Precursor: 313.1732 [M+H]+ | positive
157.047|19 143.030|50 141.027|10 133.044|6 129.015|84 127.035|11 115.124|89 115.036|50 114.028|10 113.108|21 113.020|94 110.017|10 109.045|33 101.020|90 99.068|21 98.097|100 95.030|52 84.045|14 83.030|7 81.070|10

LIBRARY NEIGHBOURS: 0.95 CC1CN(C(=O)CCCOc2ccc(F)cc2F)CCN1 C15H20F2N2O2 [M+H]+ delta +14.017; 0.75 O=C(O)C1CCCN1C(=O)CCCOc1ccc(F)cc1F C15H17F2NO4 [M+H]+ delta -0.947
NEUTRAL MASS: 312.1649
FORMULA: C16H22F2N2O2
SMILES: CC1CN(C(=O)CCCOc2ccc(F)cc2F)CC(C)N1
INSTRUMENT: Bruker timsTOF Pro 2
COLLISION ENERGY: 60 eV
CCS: 166.6
